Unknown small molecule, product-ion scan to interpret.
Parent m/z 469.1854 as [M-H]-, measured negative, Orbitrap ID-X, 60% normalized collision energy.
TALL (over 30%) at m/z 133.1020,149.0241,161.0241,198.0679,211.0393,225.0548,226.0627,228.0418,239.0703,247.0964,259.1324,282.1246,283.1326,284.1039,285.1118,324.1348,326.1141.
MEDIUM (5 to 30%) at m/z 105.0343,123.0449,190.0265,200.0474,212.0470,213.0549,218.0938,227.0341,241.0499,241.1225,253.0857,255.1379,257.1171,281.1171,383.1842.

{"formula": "C26H30O8", "smiles": "CCCCCC(=O)Cc1cc(O)cc2c1C(=O)Oc1cc(O)c(C(=O)O)c(CCCCC)c1O2", "name": "Physodic acid"}
